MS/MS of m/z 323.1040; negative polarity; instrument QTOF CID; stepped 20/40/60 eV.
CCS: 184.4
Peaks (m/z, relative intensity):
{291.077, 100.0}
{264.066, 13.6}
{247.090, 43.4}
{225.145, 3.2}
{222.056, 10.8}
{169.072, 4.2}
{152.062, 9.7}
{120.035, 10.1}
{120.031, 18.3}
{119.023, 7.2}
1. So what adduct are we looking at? [M-H]-
2. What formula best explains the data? C18H16N2O4
3. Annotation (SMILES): COC(=O)C(NC(=O)c1cc(C)no1)c1ccc2ccccc2c1
